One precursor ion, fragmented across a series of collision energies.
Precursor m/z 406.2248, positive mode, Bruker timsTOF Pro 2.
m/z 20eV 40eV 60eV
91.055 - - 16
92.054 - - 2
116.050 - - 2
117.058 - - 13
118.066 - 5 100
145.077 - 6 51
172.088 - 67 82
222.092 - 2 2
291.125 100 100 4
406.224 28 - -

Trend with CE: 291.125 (C17H15N4O+) dominant early, 118.066 (C8H8N+) dominant late.
1. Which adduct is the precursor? [M+H]+
2. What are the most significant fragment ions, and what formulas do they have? 291.125 C17H15N4O+, 172.088 C10H10N3+, 145.077 C9H9N2+, 118.066 C8H8N+, 117.058 C8H7N+, 91.055 C7H7+
3. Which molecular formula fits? C23H27N5O2
4. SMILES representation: Cc1cc(CNc2ccc(C(=O)N3CC(C)OC(C)C3)cc2)ccc1-n1cncn1
